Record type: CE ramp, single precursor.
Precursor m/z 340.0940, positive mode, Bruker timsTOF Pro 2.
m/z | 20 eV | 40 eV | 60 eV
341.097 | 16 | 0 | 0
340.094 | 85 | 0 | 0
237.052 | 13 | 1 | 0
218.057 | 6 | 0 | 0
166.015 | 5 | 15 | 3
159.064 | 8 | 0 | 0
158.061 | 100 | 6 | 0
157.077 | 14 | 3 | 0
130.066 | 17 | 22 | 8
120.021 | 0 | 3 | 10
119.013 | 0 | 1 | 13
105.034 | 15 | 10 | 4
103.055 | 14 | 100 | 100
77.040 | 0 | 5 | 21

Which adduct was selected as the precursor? [M+H]+. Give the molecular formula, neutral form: C17H13N3O5. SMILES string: O=C(NCc1coc(-c2ccccc2)n1)c1ccc([N+](=O)[O-])c(O)c1.
